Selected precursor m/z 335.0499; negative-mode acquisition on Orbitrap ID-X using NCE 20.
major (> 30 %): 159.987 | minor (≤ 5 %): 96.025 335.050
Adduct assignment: [M-H]-. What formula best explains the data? C15H13FN2O4S. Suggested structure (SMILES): O=C(O)C1Cc2ccccc2CN1S(=O)(=O)c1cncc(F)c1. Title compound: (3S)-2-[(5-fluoropyridin-3-yl)sulfonyl]-1,2,3,4-tetrahydroisoquinoline-3-carboxylic acid.
